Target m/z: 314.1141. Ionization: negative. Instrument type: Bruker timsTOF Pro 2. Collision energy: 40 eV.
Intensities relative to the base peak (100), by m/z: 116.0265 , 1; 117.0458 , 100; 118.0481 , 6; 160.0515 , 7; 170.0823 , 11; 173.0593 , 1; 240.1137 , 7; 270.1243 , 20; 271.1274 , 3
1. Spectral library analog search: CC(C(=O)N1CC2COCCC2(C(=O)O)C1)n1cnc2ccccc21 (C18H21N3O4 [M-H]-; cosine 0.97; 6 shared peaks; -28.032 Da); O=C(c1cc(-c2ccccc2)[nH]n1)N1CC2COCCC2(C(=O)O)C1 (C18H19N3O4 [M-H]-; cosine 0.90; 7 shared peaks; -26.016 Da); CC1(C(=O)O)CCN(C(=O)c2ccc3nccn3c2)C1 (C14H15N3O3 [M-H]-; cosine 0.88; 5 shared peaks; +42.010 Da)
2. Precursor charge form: [M-H]-
3. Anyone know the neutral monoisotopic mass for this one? 315.1219
4. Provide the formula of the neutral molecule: C16H17N3O4
5. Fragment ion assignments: 270.1243 C15H16N3O2-, 240.1137 C14H14N3O-, 170.0823 C8H12NO3-, 160.0515 C8H6N3O-, 117.0458 C7H5N2-
6. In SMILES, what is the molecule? O=C(c1n[nH]c2ccccc12)N1CC2COCCC2(C(=O)O)C1
7. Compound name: (3aS,7aS)-2-(1H-indazole-3-carbonyl)-octahydropyrano[3,4-c]pyrrole-7a-carboxylic acid
